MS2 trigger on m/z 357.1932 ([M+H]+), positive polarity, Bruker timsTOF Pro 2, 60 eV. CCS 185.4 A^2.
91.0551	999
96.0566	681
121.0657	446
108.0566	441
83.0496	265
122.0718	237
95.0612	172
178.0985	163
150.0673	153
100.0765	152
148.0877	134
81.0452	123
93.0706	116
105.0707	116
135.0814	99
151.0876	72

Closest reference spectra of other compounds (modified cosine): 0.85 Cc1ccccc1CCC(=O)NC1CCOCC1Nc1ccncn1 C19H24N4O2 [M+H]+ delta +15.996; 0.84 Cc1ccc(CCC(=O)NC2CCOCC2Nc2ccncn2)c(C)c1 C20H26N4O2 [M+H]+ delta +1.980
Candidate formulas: C10H26FN8O3P (+2.7 ppm), C19H24N4O3 (+3.0 ppm), C18H29ClF4 (-9.7 ppm); 50 CHNOPSFCl formulas within 10 ppm
Molecular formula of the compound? C19H24N4O3
Number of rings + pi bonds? 10
What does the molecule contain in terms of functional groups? amide, methoxy, benzene ring, pyrimidine
Title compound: 3-(2-methoxyphenyl)-N-[(3S,4S)-3-[(pyrimidin-4-yl)amino]oxan-4-yl]propanamide
In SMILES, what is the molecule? COc1ccccc1CCC(=O)NC1CCOCC1Nc1ccncn1
